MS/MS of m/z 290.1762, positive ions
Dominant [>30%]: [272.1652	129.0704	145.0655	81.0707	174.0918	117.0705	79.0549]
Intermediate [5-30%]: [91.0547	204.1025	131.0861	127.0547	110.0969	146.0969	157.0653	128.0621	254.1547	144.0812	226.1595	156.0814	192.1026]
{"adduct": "[M+H]+", "formula": "C17H23NO3", "fragments": "272.1652 C17H22NO2+; 174.0918 C11H12NO+; 145.0655 C10H9O+; 129.0704 C10H9+; 117.0705 C9H9+; 91.0547 C7H7+; 81.0707 C6H9+; 79.0549 C6H7+", "smiles": "O=C(O)C1CN(C2CCCCC2O)CC1c1ccccc1", "instrument": "Bruker timsTOF Pro 2", "collision_energy": "40 eV", "ccs": "167.8"}
